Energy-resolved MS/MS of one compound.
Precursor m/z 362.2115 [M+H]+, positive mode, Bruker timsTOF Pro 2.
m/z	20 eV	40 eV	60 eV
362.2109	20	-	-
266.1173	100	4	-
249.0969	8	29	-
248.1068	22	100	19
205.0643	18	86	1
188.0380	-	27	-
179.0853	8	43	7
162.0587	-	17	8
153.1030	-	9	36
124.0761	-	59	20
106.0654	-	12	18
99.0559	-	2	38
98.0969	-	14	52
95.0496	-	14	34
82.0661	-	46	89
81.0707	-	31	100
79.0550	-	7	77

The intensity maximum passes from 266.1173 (C9H20N3O4S+) at low energy to 81.0707 (C6H9+) at high energy.
{"fragments": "266.1173 C9H20N3O4S+; 248.1068 C9H18N3O3S+; 205.0643 C7H13N2O3S+; 188.0380 C7H10NO3S+; 162.0587 C6H12NO2S+; 153.1030 C8H13N2O+; 124.0761 C7H10NO+; 106.0654 C7H8N+", "formula": "C16H31N3O4S", "smiles": "NS(=O)(=O)CC1CCN(C(=O)NCCOC2CCCCCC2)CC1"}
